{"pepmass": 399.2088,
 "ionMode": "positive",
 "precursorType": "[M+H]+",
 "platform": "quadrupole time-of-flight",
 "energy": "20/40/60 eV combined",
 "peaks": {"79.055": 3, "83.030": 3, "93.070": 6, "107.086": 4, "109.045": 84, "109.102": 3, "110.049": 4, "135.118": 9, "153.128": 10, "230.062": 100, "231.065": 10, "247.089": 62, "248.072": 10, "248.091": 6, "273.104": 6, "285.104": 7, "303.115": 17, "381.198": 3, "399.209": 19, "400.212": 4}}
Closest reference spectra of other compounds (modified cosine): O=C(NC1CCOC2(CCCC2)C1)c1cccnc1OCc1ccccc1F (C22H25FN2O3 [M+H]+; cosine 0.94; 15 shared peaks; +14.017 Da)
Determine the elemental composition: C23H27FN2O3
What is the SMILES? c1(F)ccccc1COc1ncccc1C(=O)NC1CCOC2(CCCCC2)C1
Title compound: 2-[(2-fluorophenyl)methoxy]-N-{1-oxaspiro[5.5]undecan-4-yl}pyridine-3-carboxamide
